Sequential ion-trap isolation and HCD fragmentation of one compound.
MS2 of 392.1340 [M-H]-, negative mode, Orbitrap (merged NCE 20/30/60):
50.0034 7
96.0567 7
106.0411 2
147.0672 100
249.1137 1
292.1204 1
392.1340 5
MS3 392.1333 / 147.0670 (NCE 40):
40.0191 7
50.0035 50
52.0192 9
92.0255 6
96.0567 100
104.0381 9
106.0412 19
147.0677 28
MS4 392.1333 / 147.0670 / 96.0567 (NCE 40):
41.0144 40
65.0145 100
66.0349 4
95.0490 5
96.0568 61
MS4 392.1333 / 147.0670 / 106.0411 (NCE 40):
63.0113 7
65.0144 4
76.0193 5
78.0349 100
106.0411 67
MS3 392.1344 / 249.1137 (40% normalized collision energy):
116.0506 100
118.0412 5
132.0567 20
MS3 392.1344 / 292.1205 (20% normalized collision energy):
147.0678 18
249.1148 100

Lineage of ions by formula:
C18H17F3N5O2-, minus C11H10F3NO2 gives C7H7N4-, minus C3HN gives C4H6N3-
C18H17F3N5O2-, minus C11H10F3NO2 gives C7H7N4-, minus C2H3N gives C5H4N3-
C18H17F3N5O2-, minus C2H3F3O gives C16H14N5O-
1. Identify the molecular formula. C18H18F3N5O2
2. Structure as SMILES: Cc1cc2nccc(NC(=O)NCc3ccc(COCC(F)(F)F)cc3)n2n1
